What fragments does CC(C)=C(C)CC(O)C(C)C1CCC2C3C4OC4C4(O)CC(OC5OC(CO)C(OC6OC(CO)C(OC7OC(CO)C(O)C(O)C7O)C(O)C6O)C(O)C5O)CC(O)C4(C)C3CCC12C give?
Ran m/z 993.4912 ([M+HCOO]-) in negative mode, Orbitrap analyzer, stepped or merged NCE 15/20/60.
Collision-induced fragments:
m/z	I
59.013	54
71.013	100
73.029	27
83.013	10
85.029	39
87.008	9
89.024	40
95.014	13
101.024	62
113.024	38
119.035	8
161.045	8
